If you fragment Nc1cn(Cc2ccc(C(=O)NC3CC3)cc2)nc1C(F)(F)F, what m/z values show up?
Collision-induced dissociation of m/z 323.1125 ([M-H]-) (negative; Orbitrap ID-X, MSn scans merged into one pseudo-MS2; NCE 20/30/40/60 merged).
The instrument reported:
54.9988, 32
110.0161, 40 = C4HFN3-
122.0099, 5
130.0222, 100 = C4H2F2N3-
149.0206, 24
150.0283, 39 = C4H3F3N3-
323.1115, 58 = C15H14F3N4O-
